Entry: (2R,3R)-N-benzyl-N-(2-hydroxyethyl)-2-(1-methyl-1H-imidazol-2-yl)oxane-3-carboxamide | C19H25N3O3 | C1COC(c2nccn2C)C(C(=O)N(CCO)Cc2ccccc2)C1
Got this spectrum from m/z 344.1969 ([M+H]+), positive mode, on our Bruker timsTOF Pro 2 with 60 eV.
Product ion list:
[83.0503,9%](C5H7O+)  [91.0550,100%](C7H7+)  [95.0609,19%](C5H7N2+)  [107.0612,11%](C6H7N2+)  [109.0408,21%](C5H5N2O+)
[111.0450,40%](C6H7O2+)  [119.0609,10%](C7H7N2+)  [120.0684,22%](C7H8N2+)  [121.0769,38%](C7H9N2+)  [132.0688,12%](C8H8N2+)
[133.0766,13%](C8H9N2+)  [135.0923,9%](C8H11N2+)  [137.0717,10%](C7H9N2O+)  [147.0925,40%](C9H11N2+)  [165.0664,11%](C8H9N2O2+)
[193.0981,17%](C10H13N2O2+)
